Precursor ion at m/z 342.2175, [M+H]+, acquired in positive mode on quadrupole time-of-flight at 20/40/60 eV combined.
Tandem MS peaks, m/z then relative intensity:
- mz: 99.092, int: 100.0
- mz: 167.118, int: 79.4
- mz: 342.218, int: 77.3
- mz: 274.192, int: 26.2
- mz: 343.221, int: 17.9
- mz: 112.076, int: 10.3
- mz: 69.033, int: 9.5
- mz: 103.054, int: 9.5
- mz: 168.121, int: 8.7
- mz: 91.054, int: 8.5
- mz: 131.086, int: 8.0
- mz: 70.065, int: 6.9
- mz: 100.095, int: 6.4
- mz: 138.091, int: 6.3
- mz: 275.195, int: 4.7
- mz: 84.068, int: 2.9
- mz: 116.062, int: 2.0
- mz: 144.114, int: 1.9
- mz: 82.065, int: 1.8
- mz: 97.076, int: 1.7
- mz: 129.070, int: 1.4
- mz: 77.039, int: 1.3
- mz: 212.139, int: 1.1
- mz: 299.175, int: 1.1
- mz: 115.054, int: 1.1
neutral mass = 341.2103
precursor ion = C20H28N3O2+
fragments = 274.192 C16H24N3O+; 167.118 C9H15N2O+; 131.086 C10H11+; 112.076 C6H10NO+; 103.054 C8H7+; 99.092 C5H11N2+; 91.054 C7H7+; 69.033 C4H5O+
formula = C20H27N3O2
rdbe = 9
groups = amide; tertiary amine; benzene ring; piperazine
smiles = O=C(CN1CCN(C(=O)C2CC2)CC1)NCC1(c2ccccc2)CC1
